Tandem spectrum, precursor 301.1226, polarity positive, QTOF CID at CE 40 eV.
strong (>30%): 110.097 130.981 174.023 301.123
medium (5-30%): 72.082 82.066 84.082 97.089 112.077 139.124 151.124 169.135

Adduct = [M+H]+
Neutral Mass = 300.1144
Formula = C13H20N2O4S
Fragments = 174.023 C6H8NO3S+; 151.124 C9H15N2+; 130.981 C4H3O3S+; 110.097 C7H12N+; 82.066 C5H8N+
Smiles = CCN1CCC2OCCN(S(=O)(=O)c3ccco3)C2C1
Name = (4aS,8aR)-6-ethyl-4-(furan-2-sulfonyl)-octahydro-2H-pyrido[4,3-b][1,4]oxazine
